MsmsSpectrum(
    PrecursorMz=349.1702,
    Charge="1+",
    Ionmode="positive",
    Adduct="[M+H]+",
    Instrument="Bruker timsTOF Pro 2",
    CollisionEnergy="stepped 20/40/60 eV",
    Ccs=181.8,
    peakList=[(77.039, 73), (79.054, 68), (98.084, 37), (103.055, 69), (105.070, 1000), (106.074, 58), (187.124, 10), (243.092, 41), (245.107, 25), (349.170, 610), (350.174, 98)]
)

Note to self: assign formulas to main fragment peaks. 105.070 C8H9+, 103.055 C8H7+, 98.084 C5H10N2+, 79.054 C6H7+, 77.039 C6H5+. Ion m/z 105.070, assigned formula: C8H9+. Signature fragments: 77.039 = phenyl. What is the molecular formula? C17H24N4O2S. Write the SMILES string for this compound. C1CCN(Cc2ccc(C)cc2)CCN1S(=O)(=O)c1cnn(C)c1.
